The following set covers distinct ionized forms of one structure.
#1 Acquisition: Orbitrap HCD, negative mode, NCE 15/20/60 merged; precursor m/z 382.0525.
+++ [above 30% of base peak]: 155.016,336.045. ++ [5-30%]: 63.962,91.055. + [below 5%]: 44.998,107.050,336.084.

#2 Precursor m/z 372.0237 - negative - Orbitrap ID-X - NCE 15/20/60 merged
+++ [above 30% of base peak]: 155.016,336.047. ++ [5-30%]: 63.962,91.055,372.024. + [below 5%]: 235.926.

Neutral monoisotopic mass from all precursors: 337.0543 from 382.0525 as [M+HCOO]-; 337.0543 from 372.0237 as [M+Cl]-.
Formula: C16H16ClNO3S
Fragments: from the [M+Cl]- precursor, 336.047 C16H15ClNO3S-, 63.962 O2S-
Name: N-(4-chlorophenyl)-3-[(4-methylphenyl)sulfonyl]propanamide
Smiles: Cc1ccc(S(=O)(=O)CCC(=O)Nc2ccc(Cl)cc2)cc1
